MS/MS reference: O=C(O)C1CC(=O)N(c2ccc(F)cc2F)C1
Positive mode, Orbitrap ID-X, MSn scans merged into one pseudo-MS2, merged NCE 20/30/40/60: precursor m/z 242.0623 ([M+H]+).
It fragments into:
# small peaks (up to 5%)
63.0228, 115.0353 [C6H5F2+], 122.0400 [C7H5FN+]
# mid-size peaks (5 to 30%)
95.0291 [C6H4F+], 113.0396, 114.0275 [C6H4F2+], 140.0305 [C7H4F2N+], 196.0567 [C10H8F2NO+]
# big peaks (over 30%)
75.0228 [C6H3+], 142.0462 [C7H6F2N+], 242.0619 [C11H10F2NO3+]
